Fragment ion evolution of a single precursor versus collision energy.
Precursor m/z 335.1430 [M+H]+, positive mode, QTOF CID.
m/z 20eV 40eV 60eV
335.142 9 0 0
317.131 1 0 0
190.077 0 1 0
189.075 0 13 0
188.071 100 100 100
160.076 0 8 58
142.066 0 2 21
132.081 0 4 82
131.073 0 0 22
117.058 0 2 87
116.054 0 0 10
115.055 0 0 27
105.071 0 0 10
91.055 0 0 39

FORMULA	C17H22N2O3S
SMILES	CC1CN(C(=O)c2ccc3c(c2)CCC(=O)N3C)CCS(=O)C1
NAME	1-methyl-6-(6-methyl-1-oxo-1lambda4,4-thiazepane-4-carbonyl)-1,2,3,4-tetrahydroquinolin-2-one
